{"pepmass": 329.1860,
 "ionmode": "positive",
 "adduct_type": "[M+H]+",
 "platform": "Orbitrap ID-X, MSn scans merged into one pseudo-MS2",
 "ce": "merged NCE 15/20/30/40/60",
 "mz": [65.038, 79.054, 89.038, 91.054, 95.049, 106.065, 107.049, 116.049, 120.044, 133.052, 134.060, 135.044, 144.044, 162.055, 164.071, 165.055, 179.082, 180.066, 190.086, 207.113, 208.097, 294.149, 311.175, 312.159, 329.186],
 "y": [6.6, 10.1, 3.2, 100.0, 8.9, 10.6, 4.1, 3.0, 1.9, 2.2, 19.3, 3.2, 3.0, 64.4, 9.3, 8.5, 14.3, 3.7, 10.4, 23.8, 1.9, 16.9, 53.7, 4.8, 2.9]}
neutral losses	H2O (water) to 311.175
formula	C19H24N2O3
groups	amide; phenol; alcohol; secondary amine; benzene ring
smiles	CC(CCc1ccccc1)NCC(O)c1ccc(O)c(C(N)=O)c1
name	labetalol
